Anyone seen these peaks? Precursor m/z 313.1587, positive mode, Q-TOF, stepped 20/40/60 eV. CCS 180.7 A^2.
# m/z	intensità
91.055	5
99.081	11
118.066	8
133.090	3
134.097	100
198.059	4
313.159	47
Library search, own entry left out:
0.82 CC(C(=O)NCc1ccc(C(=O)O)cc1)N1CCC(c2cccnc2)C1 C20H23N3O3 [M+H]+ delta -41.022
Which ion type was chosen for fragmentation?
[M+H]+
What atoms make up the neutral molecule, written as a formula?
C15H24N2O3S
Main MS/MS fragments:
134.097 C9H12N+; 99.081 C6H11O+; 91.055 C7H7+
2D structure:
C(NC(C)C1CCCO1)c1ccc(S(=O)(=O)N(C)C)cc1
Compound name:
N,N-dimethyl-4-({[1-(oxolan-2-yl)ethyl]amino}methyl)benzene-1-sulfonamide
